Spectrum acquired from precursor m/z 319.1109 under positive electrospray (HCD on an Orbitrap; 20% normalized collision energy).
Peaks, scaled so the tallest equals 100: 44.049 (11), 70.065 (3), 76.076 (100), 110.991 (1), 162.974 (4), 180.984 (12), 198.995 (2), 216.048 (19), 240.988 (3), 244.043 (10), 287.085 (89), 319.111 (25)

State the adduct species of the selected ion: [M+H]+. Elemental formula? C16H18N2O3S. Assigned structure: COCCNC(=O)Cc1ccc(NC(=O)c2ccsc2)cc1.
